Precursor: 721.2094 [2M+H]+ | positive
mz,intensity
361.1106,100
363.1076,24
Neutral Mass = 360.1023
Formula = C14H21ClN4O3S
Instrument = Bruker timsTOF Pro 2
Collision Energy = 40 eV
Ccs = 241.7
